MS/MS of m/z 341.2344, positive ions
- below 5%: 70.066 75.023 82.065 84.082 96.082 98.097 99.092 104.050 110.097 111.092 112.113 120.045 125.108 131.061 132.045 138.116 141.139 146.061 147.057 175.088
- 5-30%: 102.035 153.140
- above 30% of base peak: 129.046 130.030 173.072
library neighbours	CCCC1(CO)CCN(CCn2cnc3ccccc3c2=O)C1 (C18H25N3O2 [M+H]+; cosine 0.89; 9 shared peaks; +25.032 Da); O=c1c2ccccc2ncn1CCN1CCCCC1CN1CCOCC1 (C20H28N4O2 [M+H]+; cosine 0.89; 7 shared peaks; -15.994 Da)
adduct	[M+H]+
candidate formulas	C20H28N4O (+2.4 ppm), C19H33ClN2O (-3.0 ppm), C10H26F2N10O (+3.6 ppm), C16H34ClFN2O2 (-6.4 ppm), C17H32N4OS (-7.5 ppm); 20 CHNOPSFCl formulas within 10 ppm
formula	C20H28N4O
precursor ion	C20H29N4O+
smiles	c12ccccc1ncn(CCN1CCN(C3CCC3)CC(C)C1)c2=O
instrument	Bruker timsTOF Pro 2
collision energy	60 eV
ccs	176.0
